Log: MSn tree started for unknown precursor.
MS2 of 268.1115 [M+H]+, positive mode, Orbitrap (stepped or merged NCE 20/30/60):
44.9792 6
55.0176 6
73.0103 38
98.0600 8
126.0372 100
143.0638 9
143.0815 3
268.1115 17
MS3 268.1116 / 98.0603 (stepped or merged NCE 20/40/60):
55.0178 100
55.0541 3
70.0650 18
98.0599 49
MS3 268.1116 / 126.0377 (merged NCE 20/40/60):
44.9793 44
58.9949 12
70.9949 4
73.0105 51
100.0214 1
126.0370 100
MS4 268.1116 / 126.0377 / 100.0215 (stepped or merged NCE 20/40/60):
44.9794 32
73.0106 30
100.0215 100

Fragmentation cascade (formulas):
C12H18N3O2S+, minus C7H10N2OS gives C5H8NO+
C12H18N3O2S+, minus C6H10N2O2 gives C6H8NS+, minus C2H2 gives C4H6NS+
Formula	C12H17N3O2S
Smiles	Cc1cnc(C(C)NC(=O)C2CCCC(=O)N2)s1
